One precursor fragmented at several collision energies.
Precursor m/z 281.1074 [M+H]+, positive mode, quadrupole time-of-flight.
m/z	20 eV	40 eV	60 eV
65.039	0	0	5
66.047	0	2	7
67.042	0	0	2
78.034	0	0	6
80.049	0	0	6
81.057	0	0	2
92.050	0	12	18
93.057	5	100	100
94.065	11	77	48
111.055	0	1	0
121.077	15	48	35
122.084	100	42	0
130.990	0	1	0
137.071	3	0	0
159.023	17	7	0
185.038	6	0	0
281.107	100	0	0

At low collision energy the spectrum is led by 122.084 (C7H10N2+); at high energy, 93.057 (C6H7N+) takes over.
{"fragments": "159.023 C5H7N2O2S+, 122.084 C7H10N2+, 121.077 C7H9N2+, 94.065 C6H8N+, 93.057 C6H7N+, 92.050 C6H6N+", "formula": "C12H16N4O2S", "smiles": "CCn1cc(S(=O)(=O)N(C)c2cccc(C)n2)cn1"}
